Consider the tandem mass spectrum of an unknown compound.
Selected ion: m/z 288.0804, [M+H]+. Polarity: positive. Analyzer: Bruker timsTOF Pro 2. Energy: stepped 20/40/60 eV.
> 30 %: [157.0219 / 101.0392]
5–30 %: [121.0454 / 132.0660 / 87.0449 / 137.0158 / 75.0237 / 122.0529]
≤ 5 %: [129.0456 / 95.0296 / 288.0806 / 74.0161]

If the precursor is [M+H]+, then M = 288.0804 - 1.0073 = 287.0731 Da.
Against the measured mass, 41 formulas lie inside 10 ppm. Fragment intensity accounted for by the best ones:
C13H15ClFNO3 +2.3 ppm, 98%
C12H15FNO4P +3.0 ppm, 98%
C11H11F2N3O4 +4.7 ppm, 100%
Candidates C13H15ClFNO3 and C11H11F2N3O4 share identical fragment coverage; final call C13H15ClFNO3 (+2.3 ppm, RDBE 6).
Candidate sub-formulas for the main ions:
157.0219 C8H7ClF+, loss of C5H9NO3
132.0660 C5H10NO3+, loss of C8H6ClF
122.0529 C8H7F+, loss of C5H9ClNO3
121.0454 C8H6F+, loss of C5H10ClNO3
87.0449 C4H7O2+, loss of C9H9ClFNO
Fragmentation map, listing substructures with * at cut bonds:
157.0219 *C(C)c1ccc(F)cc1Cl
132.0660 *NC(=O)C1COCCO1
122.0529 *c1cc(F)ccc1C(*)C
121.0454 *c1cc(F)ccc1C(*)C
Spectrum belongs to N-[1-(2-chloro-4-fluorophenyl)ethyl]-1,4-dioxane-2-carboxamide (C13H15ClFNO3); structure given as N(C(=O)C1COCCO1)C(C)c1ccc(F)cc1Cl.
